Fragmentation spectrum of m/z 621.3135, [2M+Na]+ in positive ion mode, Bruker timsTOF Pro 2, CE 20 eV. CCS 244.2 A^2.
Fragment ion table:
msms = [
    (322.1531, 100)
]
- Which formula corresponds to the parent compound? C17H21N3O2
- Note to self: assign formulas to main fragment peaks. 322.1531 C17H21N3NaO2+
